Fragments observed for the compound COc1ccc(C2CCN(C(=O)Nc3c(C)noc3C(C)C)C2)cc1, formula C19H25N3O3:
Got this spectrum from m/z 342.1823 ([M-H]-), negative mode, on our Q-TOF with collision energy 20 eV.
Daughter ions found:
-----
[126.0562,0.18]
[138.0797,0.22]
[139.0879,0.13]
[166.0754,0.44]
[176.1079,0.19]
[298.1918,0.18]
[301.1566,0.16]
[342.1833,1.00]
-----
